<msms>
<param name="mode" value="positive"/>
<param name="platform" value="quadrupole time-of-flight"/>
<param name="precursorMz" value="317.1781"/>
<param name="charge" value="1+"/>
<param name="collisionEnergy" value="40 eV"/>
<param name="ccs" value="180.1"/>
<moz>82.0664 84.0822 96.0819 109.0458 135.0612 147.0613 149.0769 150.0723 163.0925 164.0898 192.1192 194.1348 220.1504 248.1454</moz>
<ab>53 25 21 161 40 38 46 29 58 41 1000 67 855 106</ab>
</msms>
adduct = [M+H]+
formula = C17H21FN4O
groups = amide, benzene ring, piperidine, aryl fluoride
smiles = CC(C(=O)N1CCC(Cc2ccc(F)cc2)CC1)n1cncn1
name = 1-{4-[(4-fluorophenyl)methyl]piperidin-1-yl}-2-(1H-1,2,4-triazol-1-yl)propan-1-one
